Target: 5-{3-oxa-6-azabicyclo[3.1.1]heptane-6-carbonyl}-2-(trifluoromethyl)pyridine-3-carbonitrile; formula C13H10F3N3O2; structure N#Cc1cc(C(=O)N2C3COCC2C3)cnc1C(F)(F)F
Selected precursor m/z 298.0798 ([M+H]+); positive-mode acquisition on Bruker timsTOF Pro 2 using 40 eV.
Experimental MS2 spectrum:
76.0188|2
83.0494|4
121.0206|4
151.0109|6
171.0166|100
189.0285|5
199.0118|45
Collision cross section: 168.5
